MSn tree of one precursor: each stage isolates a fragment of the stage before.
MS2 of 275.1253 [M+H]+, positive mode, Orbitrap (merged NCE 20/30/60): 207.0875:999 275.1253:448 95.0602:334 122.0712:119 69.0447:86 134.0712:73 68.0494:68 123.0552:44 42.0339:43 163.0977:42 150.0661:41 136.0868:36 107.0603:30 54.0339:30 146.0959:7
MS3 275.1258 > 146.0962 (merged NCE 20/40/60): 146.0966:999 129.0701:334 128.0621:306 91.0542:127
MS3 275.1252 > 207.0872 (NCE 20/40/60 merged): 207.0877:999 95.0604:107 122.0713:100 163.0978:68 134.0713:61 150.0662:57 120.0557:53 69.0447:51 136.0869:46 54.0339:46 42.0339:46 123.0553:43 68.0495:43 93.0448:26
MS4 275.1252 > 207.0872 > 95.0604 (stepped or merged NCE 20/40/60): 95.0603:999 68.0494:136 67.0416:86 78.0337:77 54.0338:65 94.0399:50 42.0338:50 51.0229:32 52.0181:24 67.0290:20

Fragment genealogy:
C12H15N6O2+ -(C3H4N2)-> C9H11N4O2+ -(C4H4N2O2)-> C5H7N2+
FORMULA	C12H14N6O2
SMILES	Cn1c(=O)c2c(ncn2CCn2cccn2)n(C)c1=O
